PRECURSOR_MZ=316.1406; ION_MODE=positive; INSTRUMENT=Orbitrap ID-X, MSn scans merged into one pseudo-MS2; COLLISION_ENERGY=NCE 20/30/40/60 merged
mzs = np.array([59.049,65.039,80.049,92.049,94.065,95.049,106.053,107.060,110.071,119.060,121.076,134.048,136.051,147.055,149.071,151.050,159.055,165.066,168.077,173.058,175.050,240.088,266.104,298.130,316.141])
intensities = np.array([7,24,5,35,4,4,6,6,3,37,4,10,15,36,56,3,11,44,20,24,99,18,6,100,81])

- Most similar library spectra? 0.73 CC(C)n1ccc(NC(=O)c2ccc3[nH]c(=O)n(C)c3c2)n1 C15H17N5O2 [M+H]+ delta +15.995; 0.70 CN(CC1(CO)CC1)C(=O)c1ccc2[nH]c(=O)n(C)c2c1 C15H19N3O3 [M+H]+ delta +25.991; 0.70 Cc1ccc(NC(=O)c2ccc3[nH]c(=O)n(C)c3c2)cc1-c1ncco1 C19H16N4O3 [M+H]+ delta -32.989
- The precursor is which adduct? [M+H]+
- MONOISOTOPIC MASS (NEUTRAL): 315.1331
- Molecular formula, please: C15H17N5O3
- What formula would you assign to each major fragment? 298.130 C15H16N5O2+; 240.088 C12H10N5O+; 175.050 C9H7N2O2+; 173.058 C9H7N3O+; 168.077 C7H10N3O2+; 149.071 C8H9N2O+; 147.055 C8H7N2O+; 119.060 C7H7N2+
- Any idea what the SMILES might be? O(C)CCn1ccc(NC(=O)c2ccc3c(c2)[nH]c(=O)n3C)n1
